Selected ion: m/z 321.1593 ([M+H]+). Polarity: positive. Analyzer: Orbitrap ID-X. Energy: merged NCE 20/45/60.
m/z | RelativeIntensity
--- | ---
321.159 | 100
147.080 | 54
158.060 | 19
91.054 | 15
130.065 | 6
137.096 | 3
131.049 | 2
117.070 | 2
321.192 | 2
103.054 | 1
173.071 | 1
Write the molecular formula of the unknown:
C20H20N2O2
State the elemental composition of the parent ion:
C20H21N2O2+
Diagnostic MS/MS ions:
91.054 = benzyl/tropylium
2D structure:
CCCc1ccc(C(=O)NCc2ccc(-c3ccoc3)nc2)cc1
